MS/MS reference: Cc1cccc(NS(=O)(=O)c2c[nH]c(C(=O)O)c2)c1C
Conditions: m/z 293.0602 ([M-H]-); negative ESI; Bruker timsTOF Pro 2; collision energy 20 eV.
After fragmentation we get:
120.0824 [3%] (C8H10N-), 128.9893 [25%] (C4H3NO2S-), 145.0770 [3%], 172.9787 [6%] (C5H3NO4S-), 183.0354 [10%] (C8H9NO2S-), 185.1082 [12%], 249.0701 [100%] (C12H13N2O2S-), 293.0599 [50%] (C13H13N2O4S-)
CCS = 160.6
